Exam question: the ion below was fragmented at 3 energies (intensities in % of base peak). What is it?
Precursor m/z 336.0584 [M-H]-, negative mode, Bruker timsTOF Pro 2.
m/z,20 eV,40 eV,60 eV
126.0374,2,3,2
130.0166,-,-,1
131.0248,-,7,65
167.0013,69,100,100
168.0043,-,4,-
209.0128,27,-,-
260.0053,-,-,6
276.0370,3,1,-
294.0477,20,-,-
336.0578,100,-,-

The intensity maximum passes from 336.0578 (C15H15ClN3O2S-) at low energy to 167.0013 (C7H4ClN2O-) at high energy.
Annotate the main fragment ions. 294.0477 C13H13ClN3OS-; 209.0128 C9H6ClN2O2-; 167.0013 C7H4ClN2O-; 131.0248 C7H3N2O-
Elemental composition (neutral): C15H16ClN3O2S
Resolved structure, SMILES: CC(=O)Nc1ccc(Cl)cc1NC(=O)c1cnc(C(C)C)s1
